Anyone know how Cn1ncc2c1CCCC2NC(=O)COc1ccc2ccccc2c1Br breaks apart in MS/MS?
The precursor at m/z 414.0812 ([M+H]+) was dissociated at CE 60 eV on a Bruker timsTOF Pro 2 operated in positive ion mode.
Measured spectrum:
strong (>30%): 135.092 [C8H11N2+] 150.104 [C8H12N3+]
medium (5-30%): 133.076 [C8H9N2+] 94.065 [C6H8N+] 119.060 [C7H7N2+] 123.093 [C7H11N2+] 106.065 [C7H8N+] 120.067 [C7H8N2+]
Collision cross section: 176.2
